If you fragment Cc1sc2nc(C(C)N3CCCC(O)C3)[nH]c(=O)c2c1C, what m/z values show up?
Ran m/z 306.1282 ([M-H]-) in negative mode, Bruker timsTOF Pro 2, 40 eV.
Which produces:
(179.027,0.02)(C8H7N2OS-) (205.045,0.92)(C10H9N2OS-) (207.059,0.89)(C10H11N2OS-) (218.038,0.11)(C10H8N3OS-) (234.070,0.05)(C11H12N3OS-)
(306.128,1.00)(C15H20N3O2S-)
